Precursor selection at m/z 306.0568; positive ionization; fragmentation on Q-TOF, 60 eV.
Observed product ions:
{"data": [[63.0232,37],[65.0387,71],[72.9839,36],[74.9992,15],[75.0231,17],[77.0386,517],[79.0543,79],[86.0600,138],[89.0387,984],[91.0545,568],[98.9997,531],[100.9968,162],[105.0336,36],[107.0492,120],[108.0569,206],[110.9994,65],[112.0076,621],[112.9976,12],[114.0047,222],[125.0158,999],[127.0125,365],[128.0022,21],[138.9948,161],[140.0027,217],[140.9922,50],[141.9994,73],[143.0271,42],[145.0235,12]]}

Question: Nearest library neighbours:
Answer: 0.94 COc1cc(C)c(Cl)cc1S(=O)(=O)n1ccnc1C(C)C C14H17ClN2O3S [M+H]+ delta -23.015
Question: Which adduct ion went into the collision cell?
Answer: [M+H]+
Question: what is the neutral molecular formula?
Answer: C12H16ClNO4S
Question: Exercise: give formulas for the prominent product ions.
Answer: 138.9948 C7H4ClO+, 125.0158 C7H6Cl+, 110.9994 C6H4Cl+, 107.0492 C7H7O+, 91.0545 C7H7+, 89.0387 C7H5+, 86.0600 C4H8NO+, 77.0386 C6H5+
Question: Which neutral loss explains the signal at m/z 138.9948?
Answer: C5H13NO3S
Question: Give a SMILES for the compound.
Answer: COc1cc(C)c(Cl)cc1S(=O)(=O)N1CCOCC1
